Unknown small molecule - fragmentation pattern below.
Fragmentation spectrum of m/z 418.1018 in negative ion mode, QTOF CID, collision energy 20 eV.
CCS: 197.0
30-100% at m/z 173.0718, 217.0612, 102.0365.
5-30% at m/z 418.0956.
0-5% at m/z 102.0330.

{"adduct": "[M-H]-", "formula": "C20H16F3N3O4", "groups": "ester; amide; benzene ring; trifluoromethyl", "smiles": "CCn1nc(C(=O)OCC(=O)Nc2ccccc2C(F)(F)F)c2ccccc2c1=O"}
